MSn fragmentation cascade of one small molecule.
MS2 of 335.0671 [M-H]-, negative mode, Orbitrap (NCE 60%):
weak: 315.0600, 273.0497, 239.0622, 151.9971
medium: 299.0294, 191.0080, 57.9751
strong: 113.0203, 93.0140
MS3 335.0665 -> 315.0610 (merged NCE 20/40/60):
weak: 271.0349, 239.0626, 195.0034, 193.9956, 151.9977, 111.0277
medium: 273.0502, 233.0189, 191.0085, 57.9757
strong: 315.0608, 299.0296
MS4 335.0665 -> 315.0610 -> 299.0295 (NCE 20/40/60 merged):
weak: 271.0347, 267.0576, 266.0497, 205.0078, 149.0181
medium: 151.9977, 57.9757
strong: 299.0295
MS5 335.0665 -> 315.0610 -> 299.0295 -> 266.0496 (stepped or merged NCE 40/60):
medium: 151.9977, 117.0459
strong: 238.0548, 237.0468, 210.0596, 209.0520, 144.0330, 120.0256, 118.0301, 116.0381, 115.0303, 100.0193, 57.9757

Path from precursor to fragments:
C16H13F2N2O2S- -(FH)-> C16H12FN2O2S- -(CH4)-> C15H8FN2O2S- -(HS)-> C15H7FN2O2-
Question: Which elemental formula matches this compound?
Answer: C16H14F2N2O2S
Question: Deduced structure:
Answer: CC1(C)CC(=O)c2sc(NC(=O)c3c(F)cccc3F)nc2C1
